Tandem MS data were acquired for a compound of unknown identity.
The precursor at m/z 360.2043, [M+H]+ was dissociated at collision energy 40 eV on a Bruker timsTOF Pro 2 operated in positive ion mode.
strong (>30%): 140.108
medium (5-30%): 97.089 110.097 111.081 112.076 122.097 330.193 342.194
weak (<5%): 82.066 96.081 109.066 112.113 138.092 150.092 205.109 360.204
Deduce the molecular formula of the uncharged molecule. C18H25N5O3
Output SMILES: Cc1nc(C#N)c(N2CCN(C(=O)CN3CCCC4OCCC43)CC2)o1
